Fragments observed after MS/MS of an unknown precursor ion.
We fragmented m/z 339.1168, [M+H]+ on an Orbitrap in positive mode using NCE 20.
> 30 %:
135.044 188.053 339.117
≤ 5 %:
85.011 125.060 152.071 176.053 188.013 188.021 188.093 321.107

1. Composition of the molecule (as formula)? C19H18N2O2S
2. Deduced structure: COc1cccc(C(=O)NCCc2csc(-c3ccccc3)n2)c1
